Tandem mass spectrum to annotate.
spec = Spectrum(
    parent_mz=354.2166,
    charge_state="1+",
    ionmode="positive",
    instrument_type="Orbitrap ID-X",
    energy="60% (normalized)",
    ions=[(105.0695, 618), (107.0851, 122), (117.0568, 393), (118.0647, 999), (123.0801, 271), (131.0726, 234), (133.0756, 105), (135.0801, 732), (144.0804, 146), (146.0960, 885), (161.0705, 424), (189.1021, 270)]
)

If [M+H]+ is correct, the neutral compound is 354.2166 - 1.0073 = 353.2093 Da.
Candidates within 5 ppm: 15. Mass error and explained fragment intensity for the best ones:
C16H28ClN7 -0.4 ppm, 87%
C14H24FN9O +1.5 ppm, 100%
C21H27N3O2 -2.8 ppm, 100%
C19H26F3N3 +4.1 ppm, 67%
C17H23N9 +4.8 ppm, 67%
Fragment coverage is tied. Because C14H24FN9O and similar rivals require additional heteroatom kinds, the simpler C21H27N3O2 is chosen (-2.8 ppm; RDBE 10).
Fragment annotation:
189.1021 C11H13N2O+, loss of C10H15NO
161.0705 C9H9N2O+, loss of C12H19NO
146.0960 C10H12N+, loss of C11H16N2O2
135.0801 C9H11O+, loss of C12H17N3O
131.0726 C9H9N+, loss of C12H19N2O2
123.0801 C8H11O+, loss of C13H17N3O
118.0647 C8H8N+, loss of C13H20N2O2
117.0568 C8H7N+, loss of C13H21N2O2
105.0695 C8H9+, loss of C13H19N3O2
Possible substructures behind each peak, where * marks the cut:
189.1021 *C(=O)NCC1(c2ccccn2)CCC1
146.0960 *CC1(c2ccccn2)CCC1
135.0801 *Cc1cc(C)ccc1OC
131.0726 *C1(c2ccccn2)CCC1
The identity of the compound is COc1ccc(C)cc1CN(C)C(=O)NCC1(c2ccccn2)CCC1, formula C21H27N3O2.
